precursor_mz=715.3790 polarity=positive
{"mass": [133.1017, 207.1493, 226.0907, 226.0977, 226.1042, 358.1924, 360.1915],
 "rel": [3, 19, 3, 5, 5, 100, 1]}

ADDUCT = [2M+H]+
FORMULA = C20H24FN3O2
FRAGMENTS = 358.1924 C20H25FN3O2+, 226.0977 C13H12N3O+, 207.1493 C12H19N2O+
NAME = N-[1-(2,5-dimethylphenyl)ethyl]-2-({[(4-fluorophenyl)methyl]carbamoyl}amino)acetamide
SMILES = Cc1ccc(C)c(C(C)NC(=O)CNC(=O)NCc2ccc(F)cc2)c1
INSTRUMENT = Bruker timsTOF Pro 2
COLLISION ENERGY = 20 eV
CCS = 261.2
